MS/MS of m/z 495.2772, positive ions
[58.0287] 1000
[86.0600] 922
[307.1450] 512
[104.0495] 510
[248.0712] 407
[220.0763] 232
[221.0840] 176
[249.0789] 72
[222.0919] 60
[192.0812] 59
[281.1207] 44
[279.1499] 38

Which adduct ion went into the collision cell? [M+H]+. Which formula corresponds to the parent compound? C31H34N4O2. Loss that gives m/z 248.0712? C15H25N3. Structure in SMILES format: CCN(C)C(=O)c1ccc2c(C(=Nc3ccc(CN4CCCCC4)cc3)c3ccccc3)c(O)[nH]c2c1. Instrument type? Orbitrap ID-X. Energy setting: 60% (normalized).
